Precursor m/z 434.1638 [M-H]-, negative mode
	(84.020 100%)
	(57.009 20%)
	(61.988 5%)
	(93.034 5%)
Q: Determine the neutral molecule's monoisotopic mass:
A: 435.1707
Q: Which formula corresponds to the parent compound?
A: C23H22FN5O3
Q: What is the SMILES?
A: Nc1nonc1C(=O)NCCNCc1c(OCc2ccccc2F)ccc2ccccc12
Q: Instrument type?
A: Orbitrap ID-X
Q: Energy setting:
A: NCE 20/30/60 merged
